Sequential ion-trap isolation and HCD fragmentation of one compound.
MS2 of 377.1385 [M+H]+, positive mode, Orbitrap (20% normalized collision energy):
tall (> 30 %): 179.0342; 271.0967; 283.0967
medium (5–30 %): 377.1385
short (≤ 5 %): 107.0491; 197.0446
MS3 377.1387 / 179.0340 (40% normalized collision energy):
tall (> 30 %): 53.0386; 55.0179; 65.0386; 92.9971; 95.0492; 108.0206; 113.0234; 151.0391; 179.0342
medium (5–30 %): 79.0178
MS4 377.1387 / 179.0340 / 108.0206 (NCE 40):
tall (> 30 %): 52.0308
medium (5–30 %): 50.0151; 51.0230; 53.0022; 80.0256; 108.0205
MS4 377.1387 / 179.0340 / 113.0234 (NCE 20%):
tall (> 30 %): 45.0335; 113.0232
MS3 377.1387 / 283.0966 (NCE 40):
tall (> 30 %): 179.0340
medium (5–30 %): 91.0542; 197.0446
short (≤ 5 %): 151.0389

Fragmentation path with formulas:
C23H21O5+, minus C14H14O gives C9H7O4+, minus C3H3O2 gives C6H4O2+
C23H21O5+, minus C6H6O gives C17H15O4+
1. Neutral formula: C23H20O5
2. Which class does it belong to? Diarylheptanoids / Linear diarylheptanoids
3. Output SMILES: COc1cc(O)c(Cc2ccccc2O)c(O)c1C(=O)C=Cc1ccccc1
